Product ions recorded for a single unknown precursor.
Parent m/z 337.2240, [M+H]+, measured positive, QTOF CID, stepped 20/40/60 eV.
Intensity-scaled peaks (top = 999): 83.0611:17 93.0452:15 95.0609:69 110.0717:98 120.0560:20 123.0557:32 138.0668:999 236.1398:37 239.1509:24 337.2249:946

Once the [M+H]+ adduct is accounted for, M = 337.2240 - 1.0073 = 336.2167 Da.
Of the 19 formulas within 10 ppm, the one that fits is C17H28N4O3 (+1.7 ppm, RDBE 6).
Going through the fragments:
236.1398 C12H18N3O2+, loss of C5H11NO
138.0668 C6H8N3O+, loss of C11H21NO2
123.0557 C6H7N2O+, loss of C11H22N2O2
110.0717 C5H8N3+, loss of C12H21NO3
95.0609 C5H7N2+, loss of C12H22N2O3
Suggested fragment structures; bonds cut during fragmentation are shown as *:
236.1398 *Cc1cn(C)nc1C(=O)NC1(C)CCOCC1
138.0668 *Cc1cn(C)nc1C(=O)N*
123.0557 *Cc1cn(C)nc1C(*)=O
95.0609 *Cc1cn(C)nc1*
ID: COC1CCN(Cc2cn(C)nc2C(=O)NC2(C)CCOCC2)C1  FORMULA: C17H28N4O3
